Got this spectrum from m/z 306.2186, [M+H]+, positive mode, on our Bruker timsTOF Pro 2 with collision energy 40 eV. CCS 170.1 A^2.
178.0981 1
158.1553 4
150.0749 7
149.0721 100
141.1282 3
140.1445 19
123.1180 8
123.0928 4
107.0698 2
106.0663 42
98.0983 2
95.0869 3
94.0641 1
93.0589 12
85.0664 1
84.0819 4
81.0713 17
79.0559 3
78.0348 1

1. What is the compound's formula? C17H27N3O2
2. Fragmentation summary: 149.0721 C8H9N2O+; 140.1445 C9H18N+; 106.0663 C7H8N+; 93.0589 C6H7N+; 81.0713 C6H9+
3. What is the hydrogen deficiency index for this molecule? 6
4. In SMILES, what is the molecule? CC(C)CC1(CO)CCCN1C(=O)NCCc1cccnc1
